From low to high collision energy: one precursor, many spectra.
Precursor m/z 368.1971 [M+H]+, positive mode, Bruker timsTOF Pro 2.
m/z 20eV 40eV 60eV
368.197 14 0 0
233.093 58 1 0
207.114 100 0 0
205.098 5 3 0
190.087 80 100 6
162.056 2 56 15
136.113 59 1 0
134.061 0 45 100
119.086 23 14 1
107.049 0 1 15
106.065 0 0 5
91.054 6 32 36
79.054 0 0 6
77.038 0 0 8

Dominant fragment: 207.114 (C11H15N2O2+) at low energy, 134.061 (C8H8NO+) at high energy.
MS2 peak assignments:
233.093 C12H13N2O3+; 207.114 C11H15N2O2+; 190.087 C11H12NO2+; 162.056 C9H8NO2+; 136.113 C9H14N+; 134.061 C8H8NO+; 119.086 C9H11+; 107.049 C7H7O+
Empirical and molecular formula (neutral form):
C21H25N3O3
Compound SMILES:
CC(CNC(=O)NCCCN1C(=O)COc2ccccc21)c1ccccc1
